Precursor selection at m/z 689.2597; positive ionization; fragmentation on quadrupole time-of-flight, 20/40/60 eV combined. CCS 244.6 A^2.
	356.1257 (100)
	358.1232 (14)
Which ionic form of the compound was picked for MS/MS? [2M+Na]+. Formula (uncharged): C16H20ClN5O.
